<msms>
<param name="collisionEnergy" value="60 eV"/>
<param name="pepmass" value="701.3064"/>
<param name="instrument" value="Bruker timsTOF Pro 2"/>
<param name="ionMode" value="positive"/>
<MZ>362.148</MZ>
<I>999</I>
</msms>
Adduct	[2M+Na]+
Formula	C19H21N3O3
